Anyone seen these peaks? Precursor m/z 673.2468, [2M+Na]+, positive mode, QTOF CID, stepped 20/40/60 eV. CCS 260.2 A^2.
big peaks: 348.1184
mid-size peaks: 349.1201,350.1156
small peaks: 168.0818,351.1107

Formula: C15H23N3OS2
Groups: urea; thioether; thiazole
Smiles: CSC1CCCCC1NC(=O)NC(c1nccs1)C1CC1
